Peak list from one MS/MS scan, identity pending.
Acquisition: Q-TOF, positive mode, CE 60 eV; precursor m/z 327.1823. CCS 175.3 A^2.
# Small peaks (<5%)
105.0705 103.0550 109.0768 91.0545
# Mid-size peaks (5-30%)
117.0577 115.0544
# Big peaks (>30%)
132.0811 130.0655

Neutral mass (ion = [M+H]+): 327.1823 - 1.0073 = 326.1750 Da.
For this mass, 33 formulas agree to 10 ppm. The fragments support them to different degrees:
C11H22N10S +0.2 ppm, 100%
C18H22N4O2 +2.3 ppm, 100%
C13H23ClN8 +4.9 ppm, 100%
C13H20F2N8 -8.8 ppm, 100%
Fragment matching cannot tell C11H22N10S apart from C18H22N4O2; the correct formula is C18H22N4O2 (+2.3 ppm, RDBE 10).
Peak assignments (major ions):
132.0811 C9H10N+, loss of C9H13N3O2
130.0655 C9H8N+, loss of C9H15N3O2
117.0577 C8H7N+, loss of C10H16N3O2
115.0544 C9H7+, loss of C9H16N4O2
105.0705 C8H9+, loss of C10H14N4O2
Assigned: (3S)-2-acetyl-N-[3-(1H-pyrazol-1-yl)propyl]-1,2,3,4-tetrahydroisoquinoline-3-carboxamide / C18H22N4O2 / C(CNC(=O)C1Cc2ccccc2CN1C(C)=O)Cn1cccn1
